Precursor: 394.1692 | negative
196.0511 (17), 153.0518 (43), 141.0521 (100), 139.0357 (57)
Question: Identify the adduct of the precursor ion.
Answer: [M+HCOO]-
Question: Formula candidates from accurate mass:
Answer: C9H25F2N7O3S (+0.7 ppm), C17H21F2N5O (-1.2 ppm), C11H23F4N5O3 (-7.7 ppm); 41 CHNOPSFCl formulas within 10 ppm
Question: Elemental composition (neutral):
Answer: C17H21F2N5O
Question: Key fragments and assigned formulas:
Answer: 153.0518 C9H7F2-; 141.0521 C8H7F2-; 139.0357 C8H5F2-
Question: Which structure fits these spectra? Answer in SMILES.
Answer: CC(CNC(=O)N1CCCC1c1nncn1C)c1ccc(F)c(F)c1
Question: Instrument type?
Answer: Bruker timsTOF Pro 2
Question: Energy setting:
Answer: 60 eV
Question: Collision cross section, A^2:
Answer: 189.7
